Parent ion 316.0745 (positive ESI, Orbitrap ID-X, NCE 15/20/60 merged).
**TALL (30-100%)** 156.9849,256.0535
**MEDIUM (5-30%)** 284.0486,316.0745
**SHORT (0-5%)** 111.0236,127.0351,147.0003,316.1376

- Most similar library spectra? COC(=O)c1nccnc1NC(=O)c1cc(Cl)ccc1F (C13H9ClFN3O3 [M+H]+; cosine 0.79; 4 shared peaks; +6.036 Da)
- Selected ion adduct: [M+H]+
- Calc. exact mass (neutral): 315.0674
- Which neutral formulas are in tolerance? C18H9F4N (+0.4 ppm), C14H15ClFNO4 (-0.4 ppm), C16H6FN7 (+1.1 ppm); 33 CHNOPSFCl formulas within 5 ppm
- Give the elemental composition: C14H15ClFNO4
- Main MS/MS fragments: 284.0486 C13H12ClFNO3+; 256.0535 C12H12ClFNO2+; 156.9849 C7H3ClFO+
- Please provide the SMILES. Fc1ccc(C(=O)N2CC(OC)CC2C(=O)OC)c(Cl)c1
